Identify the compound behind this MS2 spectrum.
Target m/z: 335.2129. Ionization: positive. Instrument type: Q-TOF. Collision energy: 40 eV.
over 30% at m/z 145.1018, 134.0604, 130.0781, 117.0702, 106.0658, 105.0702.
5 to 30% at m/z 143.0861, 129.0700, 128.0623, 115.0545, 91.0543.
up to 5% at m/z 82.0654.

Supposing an [M+H]+ ion, M works out to 335.2129 - 1.0073 = 334.2056 Da.
10 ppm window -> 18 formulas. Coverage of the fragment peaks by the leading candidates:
C19H27FN2O2 -0.1 ppm, 86%
C22H26N2O +3.3 ppm, 86%
C19H30N2OS -6.8 ppm, 86%
Rather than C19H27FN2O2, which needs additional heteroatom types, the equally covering C22H26N2O is selected (+3.3 ppm, RDBE 11).
Fragment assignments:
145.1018 C11H13+, loss of C11H14N2O
134.0604 C8H8NO+, loss of C14H19N
130.0781 C10H10+, loss of C12H17N2O
117.0702 C9H9+, loss of C13H18N2O
106.0658 C7H8N+, loss of C15H19NO
105.0702 C8H9+, loss of C14H18N2O
91.0543 C7H7+, loss of C15H20N2O; benzyl/tropylium
Fragmentation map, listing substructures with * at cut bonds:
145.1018 *C1CC(c2ccccc2C)C1
134.0604 *Cc1ccc(C(N)=O)cc1
130.0781 *c1ccccc1C1CC(*)C1
106.0658 *C1CC(N(*)C2CC2)C1
Solution: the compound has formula C22H26N2O and SMILES Cc1ccccc1C1CC(N(Cc2ccc(C(N)=O)cc2)C2CC2)C1.
Alternative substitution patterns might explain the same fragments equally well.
